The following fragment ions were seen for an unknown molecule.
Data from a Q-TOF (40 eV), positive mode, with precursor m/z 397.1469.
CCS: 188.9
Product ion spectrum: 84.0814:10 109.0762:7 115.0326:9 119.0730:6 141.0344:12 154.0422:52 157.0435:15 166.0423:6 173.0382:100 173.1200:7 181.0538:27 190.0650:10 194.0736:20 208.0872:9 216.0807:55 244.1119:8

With [M+H]+ as the ion type, we get M = 397.1469 - 1.0073 = 396.1396.
Accurate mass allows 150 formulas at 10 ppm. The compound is C18H25ClN4O2S (+2.4 ppm, 8 rings plus double bonds).
Annotated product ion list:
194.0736 C11H13ClN+, loss of C7H13N3O2S
181.0538 C7H9N4S+, loss of C11H17ClO2
173.1200 C12H15N+, loss of C6H11ClN3O2S
173.0382 C6H9N2O2S+, loss of C12H17ClN2
157.0435 C6H9N2OS+, loss of C12H17ClN2O
154.0422 C8H9ClN+, loss of C10H17N3O2S
115.0326 C4H7N2S+, loss of C14H19ClN2O2
109.0762 C6H9N2+, loss of C12H17ClN2O2S
84.0814 C5H10N+, loss of C13H16ClN3O2S
Substructures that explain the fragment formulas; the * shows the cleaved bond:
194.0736 *CN(CC(*)(C)C)c1ccc(Cl)cc1
173.0382 *S(=O)(=O)c1cn(CC)c(C)n1
109.0762 *c1cn(CC)c(C)n1
Annotation: CCn1cc(S(=O)(=O)N2CCN(c3ccc(Cl)cc3)CC2(C)C)nc1C, C18H25ClN4O2S
